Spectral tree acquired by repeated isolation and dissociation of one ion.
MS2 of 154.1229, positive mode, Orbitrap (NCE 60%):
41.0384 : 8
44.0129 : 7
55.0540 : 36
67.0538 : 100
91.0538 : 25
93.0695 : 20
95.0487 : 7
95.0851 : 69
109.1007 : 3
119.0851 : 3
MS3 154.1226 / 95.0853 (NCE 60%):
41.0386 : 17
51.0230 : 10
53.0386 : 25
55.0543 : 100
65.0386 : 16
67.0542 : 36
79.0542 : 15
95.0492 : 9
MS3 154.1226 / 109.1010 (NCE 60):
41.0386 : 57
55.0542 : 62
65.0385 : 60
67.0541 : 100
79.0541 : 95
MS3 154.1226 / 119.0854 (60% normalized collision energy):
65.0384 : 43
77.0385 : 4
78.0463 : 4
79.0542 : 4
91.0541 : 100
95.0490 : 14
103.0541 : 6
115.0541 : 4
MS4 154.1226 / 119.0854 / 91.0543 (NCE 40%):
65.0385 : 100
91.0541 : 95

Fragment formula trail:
C9H16NO+, minus C2H5NO gives C7H11+
C9H16NO+, minus CH3NO gives C8H13+
C9H16NO+, minus H5NO gives C9H11+, minus C2H4 gives C7H7+
ADDUCT: [M+H-H2O]+
FORMULA: C9H17NO2
SMILES: NC1CCCCC1CCC(=O)O
